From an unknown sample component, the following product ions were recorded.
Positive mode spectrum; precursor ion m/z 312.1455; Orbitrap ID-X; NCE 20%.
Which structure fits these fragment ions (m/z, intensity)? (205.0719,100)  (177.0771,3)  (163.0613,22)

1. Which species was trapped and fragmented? [M+H]+
2. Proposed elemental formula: C16H17N5O2
3. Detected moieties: amide, benzene ring, pyrimidine
4. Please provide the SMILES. [nH]1cnc2nc(C)c(CCC(=O)Nc3ccc(C)cc3)c(=O)n12
